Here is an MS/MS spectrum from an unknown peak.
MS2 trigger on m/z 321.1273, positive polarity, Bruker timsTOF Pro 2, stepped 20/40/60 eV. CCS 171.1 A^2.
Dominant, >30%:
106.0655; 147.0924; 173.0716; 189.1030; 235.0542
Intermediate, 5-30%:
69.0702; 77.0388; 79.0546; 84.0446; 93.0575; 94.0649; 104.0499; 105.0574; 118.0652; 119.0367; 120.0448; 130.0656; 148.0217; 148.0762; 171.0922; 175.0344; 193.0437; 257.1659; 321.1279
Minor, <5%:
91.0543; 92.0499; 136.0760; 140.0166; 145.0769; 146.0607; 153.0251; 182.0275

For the [M+H]+ case the neutral comes to 321.1273 - 1.0073 = 320.1200 Da.
Even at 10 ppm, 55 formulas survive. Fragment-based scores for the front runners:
C14H14F2N6O +1.0 ppm, 90%
C16H18ClFN4 -1.2 ppm, 79%
C16H20N2O3S +1.7 ppm, 99%
C10H21N6O2PS +5.0 ppm, 94%
C9H17FN8O2S +6.6 ppm, 99%
Coverage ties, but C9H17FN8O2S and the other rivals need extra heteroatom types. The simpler C16H20N2O3S is right (+1.7 ppm; RDBE 8).
Fragment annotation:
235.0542 C11H11N2O2S+, loss of C5H10O
193.0437 C9H9N2OS+, loss of C7H12O2
189.1030 C11H13N2O+, loss of C5H8O2S
173.0716 C10H9N2O+, loss of C6H12O2S
148.0762 C9H10NO+, loss of C7H11NO2S
147.0924 C9H11N2+, loss of C7H10O3S
106.0655 C7H8N+, loss of C9H13NO3S
93.0575 C6H7N+, loss of C10H14NO3S
77.0388 C6H5+, loss of C10H16N2O3S; phenyl
Substructures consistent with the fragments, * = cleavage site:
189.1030 *CC(=O)N(CCC#N)c1ccccc1
173.0716 *C(=O)N(CCC#N)c1ccccc1
147.0924 *N(CCC#N)c1ccccc1
106.0655 *CN(*)c1ccccc1
This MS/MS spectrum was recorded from N#CCCN(C(=O)CS(=O)(=O)C1CCCC1)c1ccccc1, which has the formula C16H20N2O3S.
